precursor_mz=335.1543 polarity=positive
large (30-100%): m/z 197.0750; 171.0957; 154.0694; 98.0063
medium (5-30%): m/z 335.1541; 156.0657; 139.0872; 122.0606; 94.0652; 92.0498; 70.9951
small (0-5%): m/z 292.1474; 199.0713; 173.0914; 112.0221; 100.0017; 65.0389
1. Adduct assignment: [M+H]+
2. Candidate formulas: C24H18N2 (+0.1 ppm), C16H22N4O2S (+2.0 ppm), C13H26N4O2S2 (-8.1 ppm); 53 CHNOPSFCl formulas within 10 ppm
3. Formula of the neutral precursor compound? C16H22N4O2S
4. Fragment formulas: 197.0750 C9H13N2OS+, 171.0957 C8H15N2S+, 154.0694 C8H12NS+, 98.0063 C4H4NS+, 92.0498 C6H6N+
5. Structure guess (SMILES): CC(C)(C)c1nc(CNC(=O)NCc2cccnc2OC)cs1
6. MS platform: Bruker timsTOF Pro 2
7. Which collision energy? 20/40/60 eV combined
8. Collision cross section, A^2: 179.8
